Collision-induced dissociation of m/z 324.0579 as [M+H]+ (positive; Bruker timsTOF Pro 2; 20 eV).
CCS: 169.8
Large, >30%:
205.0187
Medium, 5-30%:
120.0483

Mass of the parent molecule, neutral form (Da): 323.0511. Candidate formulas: C12H13N5O2S2 (-1.4 ppm), C13H14N3O3PS (+3.9 ppm), C16H15Cl2NO2 (+8.2 ppm); 84 CHNOPSFCl formulas within 10 ppm. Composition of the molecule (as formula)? C12H13N5O2S2. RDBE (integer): 9. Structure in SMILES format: O=C(Nc1nnc(-c2ccccn2)s1)N1CCS(=O)CC1.
